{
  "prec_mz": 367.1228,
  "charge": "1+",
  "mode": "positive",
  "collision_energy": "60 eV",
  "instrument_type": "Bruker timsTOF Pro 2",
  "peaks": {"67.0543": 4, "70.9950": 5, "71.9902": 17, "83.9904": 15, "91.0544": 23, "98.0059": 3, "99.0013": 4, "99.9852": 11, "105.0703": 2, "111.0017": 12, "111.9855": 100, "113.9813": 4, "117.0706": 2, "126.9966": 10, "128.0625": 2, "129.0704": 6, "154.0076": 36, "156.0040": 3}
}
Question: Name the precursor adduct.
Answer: [M+H]+
Question: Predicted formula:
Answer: C19H18N4O2S
Question: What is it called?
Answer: rac-N-[(1R,2R,4R,5R)-5-phenylbicyclo[2.2.1]heptan-2-yl]-5-(1,3-thiazol-4-yl)-1,3,4-oxadiazole-2-carboxamide
Question: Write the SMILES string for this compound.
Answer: C12CC(CC1c1ccccc1)C(NC(=O)c1nnc(-c3cscn3)o1)C2
